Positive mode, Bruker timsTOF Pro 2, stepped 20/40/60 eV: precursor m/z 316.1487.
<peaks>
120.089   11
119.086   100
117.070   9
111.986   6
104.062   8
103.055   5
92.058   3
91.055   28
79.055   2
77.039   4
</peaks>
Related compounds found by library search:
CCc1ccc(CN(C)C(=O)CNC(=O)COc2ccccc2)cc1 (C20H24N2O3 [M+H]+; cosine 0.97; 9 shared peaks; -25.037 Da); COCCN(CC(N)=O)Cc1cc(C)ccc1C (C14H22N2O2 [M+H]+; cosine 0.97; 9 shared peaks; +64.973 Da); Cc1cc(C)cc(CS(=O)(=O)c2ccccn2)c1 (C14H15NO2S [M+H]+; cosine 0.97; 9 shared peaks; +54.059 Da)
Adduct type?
[M+H]+
Best-fit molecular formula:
C17H21N3OS
Give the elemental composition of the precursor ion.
C17H22N3OS+
Structure, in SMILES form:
c1cc(CN(C(=O)c2csc(CN)n2)C2CC2)ccc1CC
